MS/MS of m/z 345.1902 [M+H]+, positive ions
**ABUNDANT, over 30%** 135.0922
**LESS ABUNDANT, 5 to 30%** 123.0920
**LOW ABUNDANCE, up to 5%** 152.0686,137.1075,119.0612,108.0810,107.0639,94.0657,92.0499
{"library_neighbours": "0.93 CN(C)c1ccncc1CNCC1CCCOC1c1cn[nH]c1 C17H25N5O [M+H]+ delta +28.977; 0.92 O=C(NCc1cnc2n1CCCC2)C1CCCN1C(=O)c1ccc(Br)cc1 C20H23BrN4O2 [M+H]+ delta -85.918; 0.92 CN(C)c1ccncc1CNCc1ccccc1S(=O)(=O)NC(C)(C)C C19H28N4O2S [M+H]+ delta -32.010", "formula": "C16H23F3N4O", "fragments": "135.0922 C8H11N2+, 123.0920 C7H11N2+", "smiles": "CC(=O)N1CC(NCc2cnccc2N(C)C)CCC1C(F)(F)F", "instrument": "Bruker timsTOF Pro 2", "collision_energy": "40 eV", "ccs": "174.9"}
